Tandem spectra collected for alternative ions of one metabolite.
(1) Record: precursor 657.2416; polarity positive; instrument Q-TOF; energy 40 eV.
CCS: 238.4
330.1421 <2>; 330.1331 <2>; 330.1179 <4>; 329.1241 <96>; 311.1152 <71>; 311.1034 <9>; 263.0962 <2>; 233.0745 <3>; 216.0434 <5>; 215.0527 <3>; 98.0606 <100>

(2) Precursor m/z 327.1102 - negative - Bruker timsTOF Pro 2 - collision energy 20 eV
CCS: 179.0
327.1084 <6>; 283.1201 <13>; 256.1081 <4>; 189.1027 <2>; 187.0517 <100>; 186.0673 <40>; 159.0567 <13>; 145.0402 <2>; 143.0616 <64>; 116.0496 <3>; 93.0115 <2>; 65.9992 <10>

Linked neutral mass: 328.1172 from 657.2416 as [2M+H]+; 328.1175 from 327.1102 as [M-H]-
{"formula": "C16H16N4O4", "fragments": "from the [M-H]- precursor, 283.1201 C15H15N4O2-; 187.0517 C10H7N2O2-; 186.0673 C10H8N3O-; 159.0567 C9H7N2O-; 143.0616 C9H7N2-", "name": "5-[(1-methyl-5-oxopyrrolidin-3-yl)carbamoyl]-1-phenyl-1H-pyrazole-3-carboxylic acid", "smiles": "CN1CC(NC(=O)c2cc(C(=O)O)nn2-c2ccccc2)CC1=O"}
